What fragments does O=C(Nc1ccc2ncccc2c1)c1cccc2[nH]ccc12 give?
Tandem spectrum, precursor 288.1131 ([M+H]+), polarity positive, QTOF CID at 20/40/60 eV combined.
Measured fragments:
89.0389 <11> / 91.0543 <2> / 116.0498 <64> / 118.0648 <4> / 128.0499 <7> / 144.0449 <35> / 145.0765 <39> / 146.0603 <17> / 171.0559 <11> / 288.1138 <100>
